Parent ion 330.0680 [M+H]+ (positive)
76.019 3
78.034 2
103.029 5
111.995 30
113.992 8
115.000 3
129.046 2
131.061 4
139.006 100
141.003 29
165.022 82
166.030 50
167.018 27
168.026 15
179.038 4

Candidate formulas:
C13H16ClN3O3S (+1.9 ppm), C9H14F3N5OS2 (+4.7 ppm), C9H17F5NO2PS (-9.3 ppm); 85 CHNOPSFCl formulas within 10 ppm
Identify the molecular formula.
C13H16ClN3O3S
Predicted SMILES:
CC(C)NC(=O)CS(=O)(=O)Cc1cn2cc(Cl)ccc2n1
MS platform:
Bruker timsTOF Pro 2
CE:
60 eV
Collision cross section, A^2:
174.7
